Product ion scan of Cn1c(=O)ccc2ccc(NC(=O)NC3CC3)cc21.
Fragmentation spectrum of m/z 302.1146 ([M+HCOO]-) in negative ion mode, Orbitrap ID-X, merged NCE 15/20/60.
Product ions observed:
44.9977 : 13, 158.0480 : 36, 173.0713 : 98, 256.1084 : 100
